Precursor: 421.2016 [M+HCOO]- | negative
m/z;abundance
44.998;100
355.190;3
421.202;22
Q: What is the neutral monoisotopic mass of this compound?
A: 376.2050
Q: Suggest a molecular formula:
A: C22H29FO4
Q: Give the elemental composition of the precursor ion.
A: C23H30FO6-
Q: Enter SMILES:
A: CC(=O)C1(O)CCC2C3CC(C)C4=CC(=O)C=CC4(C)C3(F)C(O)CC21C
Q: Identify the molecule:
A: fluorometholone
Q: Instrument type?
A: Orbitrap ID-X, MSn scans merged into one pseudo-MS2
Q: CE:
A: stepped or merged NCE 15/20/40/60
